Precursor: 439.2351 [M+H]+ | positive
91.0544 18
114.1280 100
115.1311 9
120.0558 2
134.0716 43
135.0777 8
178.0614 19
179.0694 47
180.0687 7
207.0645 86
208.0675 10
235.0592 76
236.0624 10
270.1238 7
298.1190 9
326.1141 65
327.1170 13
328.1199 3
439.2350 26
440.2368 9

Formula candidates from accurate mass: C24H30N4O4 (+2.6 ppm), C19H31ClN8O2 (+4.5 ppm), C25H31FN4S (+5.7 ppm), C18H39N4O2PS2 (+6.0 ppm), C20H40ClN2O2PS (+9.5 ppm); 114 CHNOPSFCl formulas within 10 ppm. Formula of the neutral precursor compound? C24H30N4O4. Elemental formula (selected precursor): C24H31N4O4+. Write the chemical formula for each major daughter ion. 326.1141 C17H16N3O4+, 298.1190 C16H16N3O3+, 270.1238 C15H16N3O2+, 178.0614 C8H8N3O2+, 134.0716 C7H8N3+, 114.1280 C7H16N+, 91.0544 C7H7+. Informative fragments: 91.0544 = benzyl/tropylium. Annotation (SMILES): CC1CCCC(C)N1C(=O)Cn1nc2c(cc1=O)CN(C(=O)OCc1ccccc1)CC2. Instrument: Bruker timsTOF Pro 2. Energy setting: stepped 20/40/60 eV. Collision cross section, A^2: 210.2.
